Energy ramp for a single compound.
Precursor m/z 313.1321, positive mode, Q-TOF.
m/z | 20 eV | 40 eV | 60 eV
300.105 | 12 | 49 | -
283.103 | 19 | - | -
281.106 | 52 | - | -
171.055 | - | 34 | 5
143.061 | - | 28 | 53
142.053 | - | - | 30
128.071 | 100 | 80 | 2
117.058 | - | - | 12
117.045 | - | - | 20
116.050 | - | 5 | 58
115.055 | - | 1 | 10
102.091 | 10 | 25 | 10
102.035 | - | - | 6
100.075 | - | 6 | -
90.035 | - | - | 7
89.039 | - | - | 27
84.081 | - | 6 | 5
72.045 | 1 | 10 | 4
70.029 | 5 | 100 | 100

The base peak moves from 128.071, C6H10NO2+, at the lowest energy to 70.029, C3H4NO+, at the highest.
Adduct: [M+H]+. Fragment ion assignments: 281.106 C14H18ClN2O2+, 171.055 C10H7N2O+, 143.061 C9H7N2+, 142.053 C9H6N2+, 128.071 C6H10NO2+, 117.058 C8H7N+, 116.050 C8H6N+, 115.055 C9H7+. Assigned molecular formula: C15H21ClN2O3. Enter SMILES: COC(CNC(=O)N1CCOC(C)C1)c1ccc(Cl)cc1.
